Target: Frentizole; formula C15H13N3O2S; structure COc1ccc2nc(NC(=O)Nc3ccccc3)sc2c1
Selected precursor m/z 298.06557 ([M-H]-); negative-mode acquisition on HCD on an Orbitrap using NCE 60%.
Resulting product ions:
>30%: 57.97522,164.00476 [C7H4N2OS-]
5-30%: 130.01701
<5%: 179.02830 [C8H7N2OS-]
